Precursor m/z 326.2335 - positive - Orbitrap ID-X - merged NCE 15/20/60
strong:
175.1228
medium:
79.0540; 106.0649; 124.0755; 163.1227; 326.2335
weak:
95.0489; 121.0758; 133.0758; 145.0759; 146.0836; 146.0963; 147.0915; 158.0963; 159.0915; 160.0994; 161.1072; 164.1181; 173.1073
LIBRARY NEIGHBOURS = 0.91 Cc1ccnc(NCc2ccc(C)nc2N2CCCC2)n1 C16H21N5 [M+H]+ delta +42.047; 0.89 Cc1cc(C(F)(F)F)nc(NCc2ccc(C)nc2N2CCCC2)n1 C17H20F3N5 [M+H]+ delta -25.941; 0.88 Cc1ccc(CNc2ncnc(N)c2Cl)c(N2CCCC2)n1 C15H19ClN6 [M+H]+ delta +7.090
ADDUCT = [M+H]+
FORMULA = C19H27N5
FRAGMENTS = 175.1228 C11H15N2+; 163.1227 C10H15N2+; 106.0649 C7H8N+
SMILES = c1cc(C)nc(N2CCCC2)c1CNc1nccc(C(C)(C)C)n1
